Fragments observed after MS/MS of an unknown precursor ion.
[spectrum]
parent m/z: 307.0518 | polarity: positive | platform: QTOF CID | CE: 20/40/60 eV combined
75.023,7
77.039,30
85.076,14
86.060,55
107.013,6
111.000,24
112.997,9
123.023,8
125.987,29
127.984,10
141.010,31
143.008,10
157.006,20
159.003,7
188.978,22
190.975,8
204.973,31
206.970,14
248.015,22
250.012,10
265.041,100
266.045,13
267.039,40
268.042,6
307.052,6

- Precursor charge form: [M+H]+
- What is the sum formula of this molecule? C11H15ClN2O4S
- Molecule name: N-[2-(3-chloro-4-methoxybenzenesulfonamido)ethyl]acetamide
- Top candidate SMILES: COc1ccc(S(=O)(=O)NCCNC(C)=O)cc1Cl
